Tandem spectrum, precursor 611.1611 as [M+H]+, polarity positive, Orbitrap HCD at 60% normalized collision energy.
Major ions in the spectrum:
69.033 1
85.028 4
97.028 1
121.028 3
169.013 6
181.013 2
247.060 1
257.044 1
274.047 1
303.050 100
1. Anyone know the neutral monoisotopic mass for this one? 610.1534
2. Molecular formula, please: C27H30O16
3. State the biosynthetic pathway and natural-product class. Shikimates and Phenylpropanoids; Flavonoids; Flavonols
4. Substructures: phenol; alcohol; glycoside; benzene ring
5. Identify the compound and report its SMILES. O(c1cc(O)c2c(=O)c(O)c(-c3ccc(O)cc3)oc2c1O)C1OC(C)C(O)C(OC2OC(CO)C(O)C(O)C2O)C1O
6. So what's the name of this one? Rhodiosin
7. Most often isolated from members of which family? Crassulaceae
